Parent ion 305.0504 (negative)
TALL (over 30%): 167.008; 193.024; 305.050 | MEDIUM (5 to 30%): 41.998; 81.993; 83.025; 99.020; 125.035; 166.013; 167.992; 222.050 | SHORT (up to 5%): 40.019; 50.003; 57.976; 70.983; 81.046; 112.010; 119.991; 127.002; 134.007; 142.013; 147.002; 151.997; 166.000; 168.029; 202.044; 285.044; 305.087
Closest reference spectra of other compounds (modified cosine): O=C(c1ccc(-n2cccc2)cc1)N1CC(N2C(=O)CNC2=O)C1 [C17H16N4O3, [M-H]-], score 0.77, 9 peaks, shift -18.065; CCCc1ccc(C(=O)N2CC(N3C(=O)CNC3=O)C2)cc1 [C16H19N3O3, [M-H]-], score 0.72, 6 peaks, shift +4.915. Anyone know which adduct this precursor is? [M-H]-. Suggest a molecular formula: C13H11FN4O2S. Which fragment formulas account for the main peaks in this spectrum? 222.050 C10H9FN3S-, 193.024 C9H6FN2S-, 167.008 C7H4FN2S-, 99.020 C3H3N2O2-, 41.998 CNO-. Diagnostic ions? 41.998 = cyanate. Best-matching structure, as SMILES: c1cc(F)c2nc(N3CC(N4C(=O)CNC4=O)C3)sc2c1. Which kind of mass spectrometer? Orbitrap ID-X, MSn scans merged into one pseudo-MS2. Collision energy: stepped or merged NCE 20/30/40/60.
